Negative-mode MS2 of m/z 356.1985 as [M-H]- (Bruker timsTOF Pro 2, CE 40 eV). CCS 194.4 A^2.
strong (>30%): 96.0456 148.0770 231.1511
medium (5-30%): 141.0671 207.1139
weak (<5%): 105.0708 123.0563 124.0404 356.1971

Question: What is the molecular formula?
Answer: C20H27N3O3
Question: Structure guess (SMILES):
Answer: CCc1ccc(C(=O)NC2CCCN(C(=O)C3CCCC(=O)N3)C2)cc1
